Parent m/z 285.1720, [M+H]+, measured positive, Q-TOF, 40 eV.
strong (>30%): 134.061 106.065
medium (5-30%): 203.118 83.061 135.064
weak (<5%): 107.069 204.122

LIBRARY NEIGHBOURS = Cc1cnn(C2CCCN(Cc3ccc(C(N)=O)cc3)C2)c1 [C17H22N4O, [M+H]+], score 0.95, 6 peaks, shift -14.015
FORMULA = C16H20N4O
SMILES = c1(CN2CCCC2c2nccn2C)ccc(C(N)=O)cc1
NAME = 4-{[2-(1-methyl-1H-imidazol-2-yl)pyrrolidin-1-yl]methyl}benzamide
